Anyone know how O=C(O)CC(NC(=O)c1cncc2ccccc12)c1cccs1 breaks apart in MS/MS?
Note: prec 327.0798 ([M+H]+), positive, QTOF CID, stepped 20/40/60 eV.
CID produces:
data <- data.frame(mz = c(327.0804, 173.0718, 128.0502, 130.0658, 113.0061, 267.0594, 103.0550, 156.0464),
  intensity = c(999, 845, 280, 272, 65, 57, 50, 49))
